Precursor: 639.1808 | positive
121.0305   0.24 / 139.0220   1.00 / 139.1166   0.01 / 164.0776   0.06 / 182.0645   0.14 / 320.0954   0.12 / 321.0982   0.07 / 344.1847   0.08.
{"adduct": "[2M+H]+", "formula": "C16H17NO4S", "fragments": "320.0954 C16H18NO4S+; 182.0645 C9H12NOS+; 139.0220 C7H7OS+", "rdbe": "9", "smiles": "Cc1cc(C(=O)NCCOc2ccc(C(=O)O)cc2)c(C)s1", "instrument": "Bruker timsTOF Pro 2", "collision_energy": "40 eV", "ccs": "274.2"}
